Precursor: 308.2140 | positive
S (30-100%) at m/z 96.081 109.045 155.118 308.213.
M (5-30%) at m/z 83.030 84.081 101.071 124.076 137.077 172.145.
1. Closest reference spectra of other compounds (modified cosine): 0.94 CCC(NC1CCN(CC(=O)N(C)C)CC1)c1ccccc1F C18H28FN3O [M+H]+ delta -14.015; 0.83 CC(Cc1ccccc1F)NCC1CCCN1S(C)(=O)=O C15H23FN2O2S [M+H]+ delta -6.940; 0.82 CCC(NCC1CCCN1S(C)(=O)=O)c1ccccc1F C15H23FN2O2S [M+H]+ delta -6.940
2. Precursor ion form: [M+H]+
3. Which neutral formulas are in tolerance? C14H27F2N3O2 (-1.3 ppm), C17H26FN3O (+2.4 ppm), C20H25N3 (+6.1 ppm), C12H29N5O2S (+8.2 ppm), C14H30FN3OS (-8.6 ppm); 11 CHNOPSFCl formulas within 10 ppm
4. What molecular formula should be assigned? C17H26FN3O
5. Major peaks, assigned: 172.145 C8H18N3O+; 155.118 C8H15N2O+; 137.077 C9H10F+; 124.076 C7H10NO+; 109.045 C7H6F+; 101.071 C4H9N2O+; 96.081 C6H10N+; 84.081 C5H10N+
6. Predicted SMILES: CCC(NC1CCN(CC(=O)NC)CC1)c1cccc(F)c1
7. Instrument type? Bruker timsTOF Pro 2
8. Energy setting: stepped 20/40/60 eV
9. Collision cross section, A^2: 172.9
